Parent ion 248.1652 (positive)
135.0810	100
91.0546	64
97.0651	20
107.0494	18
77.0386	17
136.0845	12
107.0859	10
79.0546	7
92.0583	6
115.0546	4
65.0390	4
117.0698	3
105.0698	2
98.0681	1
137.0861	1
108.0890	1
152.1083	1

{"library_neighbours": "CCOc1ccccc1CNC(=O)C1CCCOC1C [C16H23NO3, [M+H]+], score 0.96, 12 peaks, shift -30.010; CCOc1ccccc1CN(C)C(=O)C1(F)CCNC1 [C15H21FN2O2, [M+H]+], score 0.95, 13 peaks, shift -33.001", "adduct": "[M+H]+", "formula": "C15H21NO2", "fragments": "135.0810 C9H11O+, 97.0651 C6H9O+, 91.0546 C7H7+", "diagnostic_ions": "91.0546 = benzyl/tropylium; 77.0386 = phenyl", "groups": "amide, benzene ring", "name": "N-[(2-ethoxyphenyl)methyl]-2,2-dimethylcyclopropane-1-carboxamide", "smiles": "CCOc1ccccc1CNC(=O)C1CC1(C)C", "instrument": "Bruker timsTOF Pro 2", "collision_energy": "stepped 20/40/60 eV", "ccs": "157.1"}
